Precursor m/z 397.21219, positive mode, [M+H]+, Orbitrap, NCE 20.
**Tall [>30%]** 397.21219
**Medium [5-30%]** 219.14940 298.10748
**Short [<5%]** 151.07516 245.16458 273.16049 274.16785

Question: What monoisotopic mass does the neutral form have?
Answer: 396.2049
Question: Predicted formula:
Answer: C23H28N2O4
Question: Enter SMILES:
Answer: COc1ccccc1OC(C)C(=O)Nc1cccc(C(=O)N2CCC(C)CC2)c1
